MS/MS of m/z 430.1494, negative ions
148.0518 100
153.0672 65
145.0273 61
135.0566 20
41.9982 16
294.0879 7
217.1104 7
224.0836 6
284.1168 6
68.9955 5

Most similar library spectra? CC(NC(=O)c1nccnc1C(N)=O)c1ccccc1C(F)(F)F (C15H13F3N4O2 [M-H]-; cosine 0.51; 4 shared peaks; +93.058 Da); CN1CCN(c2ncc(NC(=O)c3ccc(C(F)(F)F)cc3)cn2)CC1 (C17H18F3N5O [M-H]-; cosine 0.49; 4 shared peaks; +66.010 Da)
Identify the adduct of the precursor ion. [M-H]-
Monoisotopic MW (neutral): 431.1569
Identify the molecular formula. C21H20F3N5O2
Annotated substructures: amide; benzene ring; pyrazole; pyrimidine; trifluoromethyl
What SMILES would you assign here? CC(C)c1cc(=O)nc(-n2nc(C3CC3)cc2NC(=O)c2ccccc2C(F)(F)F)[nH]1
Which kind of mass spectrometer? Orbitrap ID-X
CE: NCE 60%
